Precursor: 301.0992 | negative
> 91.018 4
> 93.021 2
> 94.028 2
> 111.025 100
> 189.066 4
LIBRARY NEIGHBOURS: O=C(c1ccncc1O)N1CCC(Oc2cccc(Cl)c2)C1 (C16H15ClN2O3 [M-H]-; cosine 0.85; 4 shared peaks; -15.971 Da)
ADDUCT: [M-H]-
FORMULA: C16H15FN2O3
GROUPS: amide, benzene ring, pyridine, pyrrolidine, aryl fluoride
SMILES: O=C(c1cccnc1O)N1CCC(Oc2cccc(F)c2)C1
INSTRUMENT: Bruker timsTOF Pro 2
COLLISION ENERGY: 40 eV
CCS: 257.3
